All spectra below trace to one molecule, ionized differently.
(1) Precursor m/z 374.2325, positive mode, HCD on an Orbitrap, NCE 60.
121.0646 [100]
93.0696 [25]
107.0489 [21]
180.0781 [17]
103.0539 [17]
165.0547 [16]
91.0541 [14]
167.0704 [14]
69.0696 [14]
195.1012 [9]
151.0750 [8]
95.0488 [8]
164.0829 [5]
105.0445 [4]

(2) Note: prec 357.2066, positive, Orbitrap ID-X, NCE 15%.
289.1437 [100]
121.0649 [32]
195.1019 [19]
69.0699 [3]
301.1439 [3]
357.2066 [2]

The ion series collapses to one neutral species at 356.1987 from 374.2325 as [M+NH4]+, 356.1993 from 357.2066 as [M+H]+.
Best-fit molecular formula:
C22H28O4
Note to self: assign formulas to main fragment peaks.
from the [M+NH4]+ precursor, 180.0781 C10H12O3+, 121.0646 C8H9O+, 107.0489 C7H7O+, 103.0539 C8H7+, 93.0696 C7H9+
SMILES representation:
COc1cc(CCc2ccc(OCC=C(C)C)cc2)cc(OC)c1OC
